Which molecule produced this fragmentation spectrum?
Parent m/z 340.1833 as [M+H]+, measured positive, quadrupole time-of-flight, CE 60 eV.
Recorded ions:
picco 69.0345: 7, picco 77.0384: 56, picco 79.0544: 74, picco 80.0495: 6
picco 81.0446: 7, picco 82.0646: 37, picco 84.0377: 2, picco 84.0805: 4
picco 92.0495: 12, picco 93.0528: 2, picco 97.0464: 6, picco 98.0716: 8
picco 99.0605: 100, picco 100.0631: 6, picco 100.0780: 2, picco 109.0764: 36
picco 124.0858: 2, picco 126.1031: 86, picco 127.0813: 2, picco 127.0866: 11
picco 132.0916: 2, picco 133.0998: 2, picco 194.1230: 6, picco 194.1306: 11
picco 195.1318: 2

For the [M+H]+ case the neutral comes to 340.1833 - 1.0073 = 339.1760 Da.
Tolerance 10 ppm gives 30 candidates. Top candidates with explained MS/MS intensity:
C17H23F2N3O2 +0.6 ppm, 97%
C10H23F2N9S -1.5 ppm, 99%
C20H22FN3O +3.9 ppm, 96%
C10H20F3N9O +5.1 ppm, 100%
C13H19F2N9 +8.5 ppm, 99%
Coverage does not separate C17H23F2N3O2 from C10H20F3N9O; the formula is C17H23F2N3O2 (+0.6 ppm, RDBE 7).
Which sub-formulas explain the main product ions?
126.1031 C6H12N3+, loss of C11H12F2O2
109.0764 C6H9N2+, loss of C11H15F2NO2
99.0605 C6H8F+, loss of C11H16FN3O2
92.0495 C6H6N+, loss of C11H18F2N2O2
82.0646 C5H8N+, loss of C12H16F2N2O2
79.0544 C6H7+, loss of C11H17F2N3O2
77.0384 C6H5+, loss of C11H19F2N3O2
Give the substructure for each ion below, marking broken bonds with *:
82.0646 *C1CCN(*)CC1
Match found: C17H23F2N3O2 / O=C(C1CCCC(F)(F)C1)N1CCC(c2noc(C3CC3)n2)CC1
